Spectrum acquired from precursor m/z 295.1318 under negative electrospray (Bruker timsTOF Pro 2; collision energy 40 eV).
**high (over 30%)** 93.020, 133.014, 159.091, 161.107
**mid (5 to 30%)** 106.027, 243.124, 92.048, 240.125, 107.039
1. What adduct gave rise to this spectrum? [M-H]-
2. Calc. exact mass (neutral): 296.1386
3. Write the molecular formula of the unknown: C15H16N6O
4. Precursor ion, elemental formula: C15H15N6O-
5. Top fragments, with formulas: 159.091 C10H11N2-, 133.014 C5HN4O-, 93.020 C3HN4-
6. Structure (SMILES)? N#Cc1ncn(CC(=O)N2CCC(c3ccncc3)CC2)n1
